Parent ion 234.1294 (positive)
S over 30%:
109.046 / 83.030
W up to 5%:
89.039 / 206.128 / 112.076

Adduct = [M+H-NH3]+
Formula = C14H19FN2O
Fragments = 109.046 C7H6F+
Smiles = NC1CCCC(C(=O)NCc2cccc(F)c2)C1
Name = 3-amino-N-[(3-fluorophenyl)methyl]cyclohexane-1-carboxamide
Instrument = Bruker timsTOF Pro 2
Collision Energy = 60 eV
Ccs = 153.1
